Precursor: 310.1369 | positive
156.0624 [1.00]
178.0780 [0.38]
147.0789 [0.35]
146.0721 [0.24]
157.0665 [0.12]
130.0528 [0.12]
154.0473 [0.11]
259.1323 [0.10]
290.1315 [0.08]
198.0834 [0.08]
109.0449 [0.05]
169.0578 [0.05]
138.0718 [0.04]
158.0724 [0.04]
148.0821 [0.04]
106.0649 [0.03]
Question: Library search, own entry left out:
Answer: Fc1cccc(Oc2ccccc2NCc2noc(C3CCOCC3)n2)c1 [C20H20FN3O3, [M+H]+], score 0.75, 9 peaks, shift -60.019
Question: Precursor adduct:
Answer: [M+H]+
Question: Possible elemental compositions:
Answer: C12H18F3N3O3 (-1.3 ppm), C15H17F2N3O2 (+2.4 ppm), C9H19N5O7 (+3.8 ppm); 30 CHNOPSFCl formulas within 10 ppm
Question: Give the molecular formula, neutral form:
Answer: C15H17F2N3O2
Question: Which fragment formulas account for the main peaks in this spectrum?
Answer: 259.1323 C14H17N3O2+, 178.0780 C9H9FN3+, 156.0624 C8H8F2N+, 154.0473 C8H6F2N+, 130.0528 C8H6N2+
Question: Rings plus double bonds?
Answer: 8
Question: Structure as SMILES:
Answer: FC(F)c1cccc(NCc2noc(C3CCOCC3)n2)c1
Question: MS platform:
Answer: Bruker timsTOF Pro 2
Question: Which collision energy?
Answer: 40 eV
Question: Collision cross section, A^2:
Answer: 175.0
